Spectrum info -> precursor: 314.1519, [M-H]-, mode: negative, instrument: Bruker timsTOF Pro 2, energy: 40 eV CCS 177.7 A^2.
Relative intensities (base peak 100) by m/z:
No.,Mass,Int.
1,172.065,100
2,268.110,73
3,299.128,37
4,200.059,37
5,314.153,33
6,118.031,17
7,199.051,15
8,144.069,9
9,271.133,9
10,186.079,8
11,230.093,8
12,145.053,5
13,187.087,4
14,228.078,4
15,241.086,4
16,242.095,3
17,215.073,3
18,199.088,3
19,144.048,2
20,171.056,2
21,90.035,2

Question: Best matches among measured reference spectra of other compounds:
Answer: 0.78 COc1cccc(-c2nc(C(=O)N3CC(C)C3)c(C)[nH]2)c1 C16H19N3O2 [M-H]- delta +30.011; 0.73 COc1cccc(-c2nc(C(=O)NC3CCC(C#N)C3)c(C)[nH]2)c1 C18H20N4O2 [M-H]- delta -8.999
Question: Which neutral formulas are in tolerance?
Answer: C12H24F3N3OS (-0.1 ppm), C17H21N3O3 (+2.8 ppm), C15H18FN7 (-5.1 ppm), C12H27FNO5P (-6.1 ppm); 34 CHNOPSFCl formulas within 10 ppm
Question: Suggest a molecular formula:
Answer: C17H21N3O3
Question: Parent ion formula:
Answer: C17H20N3O3-
Question: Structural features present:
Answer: amide, alcohol, methoxy, benzene ring, pyrrolidine, imidazole
Question: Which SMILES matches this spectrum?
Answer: N1(C(=O)c2nc(-c3cccc(OC)c3)[nH]c2C)CCC(CO)C1
